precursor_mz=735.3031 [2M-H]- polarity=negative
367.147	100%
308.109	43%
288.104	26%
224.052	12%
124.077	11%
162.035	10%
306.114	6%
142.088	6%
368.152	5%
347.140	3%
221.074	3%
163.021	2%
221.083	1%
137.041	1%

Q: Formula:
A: C18H22F2N2O4
Q: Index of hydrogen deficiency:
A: 8
Q: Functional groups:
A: carboxylic acid; amide; benzene ring; aryl fluoride
Q: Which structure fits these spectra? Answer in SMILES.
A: CC(=O)NC(CC(=O)NC1CCC(C(=O)O)CC1)c1ccc(F)cc1F
Q: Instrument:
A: Bruker timsTOF Pro 2
Q: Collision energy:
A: 60 eV
Q: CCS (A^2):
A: 272.7
